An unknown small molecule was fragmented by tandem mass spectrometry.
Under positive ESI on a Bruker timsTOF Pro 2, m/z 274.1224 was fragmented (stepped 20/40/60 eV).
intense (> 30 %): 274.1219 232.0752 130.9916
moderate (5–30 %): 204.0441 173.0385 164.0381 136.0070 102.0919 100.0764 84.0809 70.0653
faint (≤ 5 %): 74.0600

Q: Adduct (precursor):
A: [M+H]+
Q: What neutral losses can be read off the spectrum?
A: C3H6 (propene) to 232.0752
Q: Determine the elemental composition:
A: C11H19N3O3S
Q: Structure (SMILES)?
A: CC(C)n1cc(S(=O)(=O)N2CCCOCC2)cn1
